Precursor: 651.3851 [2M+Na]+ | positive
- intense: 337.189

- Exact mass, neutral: 314.1994
- Proposed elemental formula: C19H26N2O2
- Exercise: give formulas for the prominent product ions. 337.189 C19H26N2NaO2+
- Instrument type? Bruker timsTOF Pro 2
- Which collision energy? 20/40/60 eV combined
- CCS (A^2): 248.9
